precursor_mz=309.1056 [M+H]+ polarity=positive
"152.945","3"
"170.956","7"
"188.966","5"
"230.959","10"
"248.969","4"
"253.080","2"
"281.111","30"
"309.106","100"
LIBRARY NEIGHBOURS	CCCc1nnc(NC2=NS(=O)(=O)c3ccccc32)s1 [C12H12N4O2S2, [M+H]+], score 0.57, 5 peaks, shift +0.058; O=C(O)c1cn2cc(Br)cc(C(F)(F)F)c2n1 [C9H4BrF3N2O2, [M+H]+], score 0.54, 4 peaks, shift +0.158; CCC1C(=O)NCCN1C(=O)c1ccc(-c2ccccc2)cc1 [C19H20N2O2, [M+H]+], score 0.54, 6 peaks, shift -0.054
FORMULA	C18H16N2OS
FRAGMENTS	281.111 C17H17N2S+
NEUTRAL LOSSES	CO (carbon monoxide) to 281.111
SMILES	c1cc(SCC)ccc1-c1nn(-c2ccccc2)cc1C=O
INSTRUMENT	Orbitrap ID-X
COLLISION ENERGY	20% (normalized)
